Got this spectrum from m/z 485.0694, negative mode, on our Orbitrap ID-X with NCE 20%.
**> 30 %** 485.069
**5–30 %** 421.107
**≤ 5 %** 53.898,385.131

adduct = [M-H]-
candidate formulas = C22H25Cl2O6P (+0.2 ppm), C22H19ClN4O5S (+0.4 ppm), C16H27Cl2F2O8P (-4.5 ppm); 261 CHNOPSFCl formulas within 5 ppm
formula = C22H19ClN4O5S
rdbe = 15
groups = methoxy, sulfonamide, benzene ring, pyridine, aryl chloride
smiles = COc1ccc(-c2nnc(-c3ccc(C)c(S(=O)(=O)Nc4ccc(Cl)cn4)c3)o2)cc1OC
name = N-(5-CHLOROPYRIDIN-2-YL)-5-[5-(3,4-DIMETHOXYPHENYL)-1,3,4-OXADIAZOL-2-YL]-2-METHYLBENZENE-1-SULFONAMIDE
